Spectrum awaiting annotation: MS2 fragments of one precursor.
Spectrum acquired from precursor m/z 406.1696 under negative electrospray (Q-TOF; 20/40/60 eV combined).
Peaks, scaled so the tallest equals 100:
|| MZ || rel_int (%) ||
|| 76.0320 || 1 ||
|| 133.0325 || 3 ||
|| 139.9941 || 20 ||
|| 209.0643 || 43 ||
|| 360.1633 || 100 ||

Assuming [M+HCOO]-, what neutral mass results? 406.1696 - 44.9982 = 361.1714 Da.
There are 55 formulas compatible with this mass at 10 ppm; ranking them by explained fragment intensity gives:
C20H27NO3S +0.6 ppm, 100%
C18H29F2NS2 +1.2 ppm, 100%
C13H27N7OS2 -1.3 ppm, 100%
C15H22F3N5O2 -3.2 ppm, 100%
NOTE: C20H27NO3S and C18H29F2NS2 tie on coverage -> reporting C20H27NO3S (+0.6 ppm, RDBE 8)
Going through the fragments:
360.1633 C20H26NO3S-, loss of formic acid from the adduct (CH2O2)
209.0643 C11H13O2S-, loss of C10H15NO3
139.9941 C6H4O2S-, loss of C15H24NO3
Pieces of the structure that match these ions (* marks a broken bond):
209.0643 *c1ccc(S(=O)(=O)C2CCCC2)cc1
139.9941 *c1ccc(S(*)(=O)=O)cc1
Verdict: c1cc(C(=O)NCC2(C3CC3)CCC2)ccc1S(=O)(=O)C1CCCC1 (formula C20H27NO3S).
